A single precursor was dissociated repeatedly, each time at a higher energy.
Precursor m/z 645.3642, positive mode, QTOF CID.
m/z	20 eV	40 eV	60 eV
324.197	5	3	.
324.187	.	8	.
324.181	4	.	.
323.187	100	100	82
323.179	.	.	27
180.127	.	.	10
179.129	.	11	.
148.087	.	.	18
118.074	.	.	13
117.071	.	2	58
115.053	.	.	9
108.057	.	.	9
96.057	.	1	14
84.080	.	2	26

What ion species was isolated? [2M+H]+
Formula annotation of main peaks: 323.187 C19H23N4O+; 179.129 C9H15N4+; 148.087 C8H10N3+; 117.071 C9H9+; 96.057 C4H6N3+; 84.080 C5H10N+
Elemental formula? C19H22N4O
SMILES: O=C(C1CCc2ccccc21)N1CCC(Nc2cccnn2)CC1
